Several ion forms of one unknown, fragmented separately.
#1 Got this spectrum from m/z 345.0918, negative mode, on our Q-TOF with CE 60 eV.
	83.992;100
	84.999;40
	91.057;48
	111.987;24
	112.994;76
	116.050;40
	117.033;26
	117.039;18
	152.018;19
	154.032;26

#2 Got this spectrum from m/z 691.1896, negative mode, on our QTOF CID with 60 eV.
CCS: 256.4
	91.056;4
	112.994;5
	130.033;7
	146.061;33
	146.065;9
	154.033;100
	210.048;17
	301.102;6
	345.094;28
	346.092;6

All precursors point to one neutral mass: 346.0991 from 345.0918 as [M-H]-, 346.0984 from 691.1896 as [2M-H]-.
State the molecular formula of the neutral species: C17H18N2O4S. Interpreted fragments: from the [2M-H]- precursor, 154.033 C7H8NOS-; 146.061 C9H8NO-; 91.056 C7H7-. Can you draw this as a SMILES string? O=C(NC(Cc1ccccc1)C(=O)O)c1cnc(C2CCCO2)s1.
